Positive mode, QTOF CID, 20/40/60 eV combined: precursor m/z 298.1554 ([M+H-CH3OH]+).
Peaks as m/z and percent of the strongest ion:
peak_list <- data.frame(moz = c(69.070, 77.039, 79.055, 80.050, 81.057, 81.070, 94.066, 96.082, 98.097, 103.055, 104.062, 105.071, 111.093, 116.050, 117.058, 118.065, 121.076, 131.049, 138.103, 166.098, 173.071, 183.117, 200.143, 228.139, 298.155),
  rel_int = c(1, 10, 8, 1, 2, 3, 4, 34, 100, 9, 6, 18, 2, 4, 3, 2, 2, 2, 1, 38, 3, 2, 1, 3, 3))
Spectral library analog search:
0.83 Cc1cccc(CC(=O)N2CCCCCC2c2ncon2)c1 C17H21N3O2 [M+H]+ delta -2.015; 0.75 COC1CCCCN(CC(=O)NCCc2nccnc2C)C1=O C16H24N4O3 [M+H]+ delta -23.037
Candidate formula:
C18H23N3O3
Which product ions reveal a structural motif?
77.039 = phenyl
Substructure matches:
amide, methoxy, benzene ring
Structure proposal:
COCc1cccc(CC(=O)N2CCCCCC2c2ncon2)c1
